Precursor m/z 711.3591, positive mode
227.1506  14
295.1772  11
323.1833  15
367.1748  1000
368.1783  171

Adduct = [2M+Na]+
Formula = C18H24N4O3
Precursor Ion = C36H48N8NaO6+
Smiles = c1ccccc1CN1CCCN(C(=O)Cn2nc(C)oc2=O)C(C)C1
Instrument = Bruker timsTOF Pro 2
Collision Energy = stepped 20/40/60 eV
Ccs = 258.2
